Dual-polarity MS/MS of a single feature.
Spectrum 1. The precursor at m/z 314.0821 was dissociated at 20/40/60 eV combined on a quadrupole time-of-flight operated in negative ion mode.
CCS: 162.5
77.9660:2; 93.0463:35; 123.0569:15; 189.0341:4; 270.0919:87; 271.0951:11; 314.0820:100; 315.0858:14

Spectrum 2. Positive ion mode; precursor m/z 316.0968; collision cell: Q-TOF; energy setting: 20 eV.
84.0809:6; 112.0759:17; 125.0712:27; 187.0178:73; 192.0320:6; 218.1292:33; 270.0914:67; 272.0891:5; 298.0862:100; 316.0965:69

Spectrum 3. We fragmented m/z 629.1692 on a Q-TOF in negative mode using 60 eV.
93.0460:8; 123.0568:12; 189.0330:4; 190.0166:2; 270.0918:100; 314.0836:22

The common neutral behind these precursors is 315.0894 from 314.0821 as [M-H]-; 315.0895 from 316.0968 as [M+H]+; 315.0882 from 629.1692 as [2M-H]-.
{"formula": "C12H17N3O5S", "fragments": "from the [2M-H]- precursor, 270.0918 C11H16N3O3S-, 189.0330 C6H9N2O3S-, 123.0568 C6H7N2O-, 93.0460 C5H5N2-", "smiles": "O=C(O)C1CCCN(S(=O)(=O)c2cnn3c2OCCC3)C1"}
